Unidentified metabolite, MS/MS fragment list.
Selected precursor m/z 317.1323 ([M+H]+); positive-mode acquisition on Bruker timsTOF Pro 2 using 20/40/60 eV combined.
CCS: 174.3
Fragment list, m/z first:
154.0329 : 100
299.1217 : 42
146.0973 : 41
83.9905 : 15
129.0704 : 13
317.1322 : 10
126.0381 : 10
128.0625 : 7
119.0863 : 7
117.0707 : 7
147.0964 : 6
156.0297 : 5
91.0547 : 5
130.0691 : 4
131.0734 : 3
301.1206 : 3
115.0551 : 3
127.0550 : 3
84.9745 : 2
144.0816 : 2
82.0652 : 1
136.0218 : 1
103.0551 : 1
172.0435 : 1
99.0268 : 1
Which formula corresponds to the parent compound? C17H20N2O2S
Deduced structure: C1CN(C(=O)c2csc(C(C)C)n2)C(CO)c2ccccc21
